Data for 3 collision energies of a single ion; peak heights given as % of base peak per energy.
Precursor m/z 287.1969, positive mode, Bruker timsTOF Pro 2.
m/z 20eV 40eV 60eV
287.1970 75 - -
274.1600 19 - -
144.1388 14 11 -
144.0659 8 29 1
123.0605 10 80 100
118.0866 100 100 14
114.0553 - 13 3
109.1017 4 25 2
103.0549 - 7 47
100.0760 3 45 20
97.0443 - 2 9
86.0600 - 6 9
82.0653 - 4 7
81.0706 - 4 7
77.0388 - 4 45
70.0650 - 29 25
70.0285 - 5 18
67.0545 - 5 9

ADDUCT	[M+H]+
FRAGMENTS	144.1388 C8H18NO+; 144.0659 C6H10NO3+; 118.0866 C5H12NO2+; 114.0553 C5H8NO2+; 109.1017 C8H13+; 100.0760 C5H10NO+; 77.0388 C6H5+; 70.0650 C4H8N+
FORMULA	C14H26N2O4
SMILES	O1CCN(C(=O)NCC2CCC(C)(C)CO2)C(CO)C1
